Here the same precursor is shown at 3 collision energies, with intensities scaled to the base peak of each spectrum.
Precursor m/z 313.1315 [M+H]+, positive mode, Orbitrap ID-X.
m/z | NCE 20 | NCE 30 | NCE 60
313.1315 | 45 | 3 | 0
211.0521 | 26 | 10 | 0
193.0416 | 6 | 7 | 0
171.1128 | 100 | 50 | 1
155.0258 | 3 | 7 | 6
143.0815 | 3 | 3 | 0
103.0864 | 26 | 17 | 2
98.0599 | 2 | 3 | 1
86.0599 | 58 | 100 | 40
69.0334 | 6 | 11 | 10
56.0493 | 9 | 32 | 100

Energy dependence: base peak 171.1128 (C8H15N2O2+) at low CE -> 56.0493 (C3H6N+) at high CE.
{"formula": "C15H21ClN2O3", "smiles": "Cc1cc(Cl)ccc1OCCCC(=O)NN1CCOCC1", "name": "4-(4-Chloro-2-methylphenoxy)-N-(4-morpholinyl)butanamide"}
